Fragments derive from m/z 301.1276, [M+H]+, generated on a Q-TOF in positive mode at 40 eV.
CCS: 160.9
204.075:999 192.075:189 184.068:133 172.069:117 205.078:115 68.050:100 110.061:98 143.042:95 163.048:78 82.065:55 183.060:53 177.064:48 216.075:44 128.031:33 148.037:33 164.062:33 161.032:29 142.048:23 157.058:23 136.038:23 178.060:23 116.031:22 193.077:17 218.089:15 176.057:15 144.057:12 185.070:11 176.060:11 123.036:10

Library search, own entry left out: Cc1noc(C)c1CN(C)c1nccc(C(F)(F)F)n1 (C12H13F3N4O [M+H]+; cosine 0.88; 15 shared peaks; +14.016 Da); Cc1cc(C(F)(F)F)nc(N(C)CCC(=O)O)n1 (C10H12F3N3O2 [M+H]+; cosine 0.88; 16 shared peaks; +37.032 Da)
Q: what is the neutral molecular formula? C13H15F3N4O
What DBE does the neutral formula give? 7
Annotated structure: c1(C(F)(F)F)cc(C)nc(N(C)Cc2c(C)noc2C)n1
